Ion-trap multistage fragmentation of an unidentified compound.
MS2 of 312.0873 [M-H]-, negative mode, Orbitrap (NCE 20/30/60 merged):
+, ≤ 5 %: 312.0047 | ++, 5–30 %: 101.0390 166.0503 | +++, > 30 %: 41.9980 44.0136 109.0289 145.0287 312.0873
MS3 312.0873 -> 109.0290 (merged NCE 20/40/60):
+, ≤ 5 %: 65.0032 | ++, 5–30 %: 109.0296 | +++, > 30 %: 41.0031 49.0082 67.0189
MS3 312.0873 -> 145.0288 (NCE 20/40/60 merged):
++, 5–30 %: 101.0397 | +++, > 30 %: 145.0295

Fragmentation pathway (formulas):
C17H14NO5- -(C11H9NO3)-> C6H5O2-
C17H14NO5- -(C8H9NO3)-> C9H5O2-
Neutral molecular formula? C17H15NO5
Resolved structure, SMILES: O=C(NCCC(O)c1ccco1)c1cc(=O)c2ccccc2o1
